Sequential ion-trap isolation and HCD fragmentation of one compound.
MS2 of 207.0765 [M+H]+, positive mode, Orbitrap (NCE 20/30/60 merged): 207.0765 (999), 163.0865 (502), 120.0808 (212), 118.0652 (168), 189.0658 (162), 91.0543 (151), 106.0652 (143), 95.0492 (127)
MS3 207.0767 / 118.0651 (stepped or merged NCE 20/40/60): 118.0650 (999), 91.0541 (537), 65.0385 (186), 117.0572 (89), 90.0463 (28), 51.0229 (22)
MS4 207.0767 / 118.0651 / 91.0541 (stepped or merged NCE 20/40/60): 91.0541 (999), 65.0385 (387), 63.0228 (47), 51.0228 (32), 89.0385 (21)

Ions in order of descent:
C10H11N2O3+, minus C2H3NO3 gives C8H8N+, minus CHN gives C7H7+
Q: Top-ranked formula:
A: C10H10N2O3
Q: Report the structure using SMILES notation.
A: O=C(O)c1ccc(N2CCNC2=O)cc1
Q: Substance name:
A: 4-(2-oxoimidazolidin-1-yl)benzoic acid
